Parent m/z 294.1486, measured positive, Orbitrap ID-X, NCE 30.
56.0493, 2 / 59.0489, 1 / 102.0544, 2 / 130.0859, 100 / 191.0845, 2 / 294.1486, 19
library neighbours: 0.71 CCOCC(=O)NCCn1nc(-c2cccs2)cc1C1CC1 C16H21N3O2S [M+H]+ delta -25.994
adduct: [M+H]+
formula: C11H23N3O4S
smiles: CCOCC(=O)NCCN1CCN(S(C)(=O)=O)CC1
